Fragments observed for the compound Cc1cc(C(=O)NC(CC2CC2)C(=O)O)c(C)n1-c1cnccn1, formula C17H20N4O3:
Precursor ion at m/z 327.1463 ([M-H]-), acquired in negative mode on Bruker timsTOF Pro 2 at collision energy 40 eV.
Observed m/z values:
**> 30 %** 172.088 [C10H10N3-]
**5–30 %** 79.029 [C4H3N2-] 94.041 131.060 145.077 157.064 198.066 [C11H8N3O-]
**≤ 5 %** 118.042 128.072 [C6H10NO2-] 130.053 156.058 [C9H6N3-] 162.101 173.066 187.073
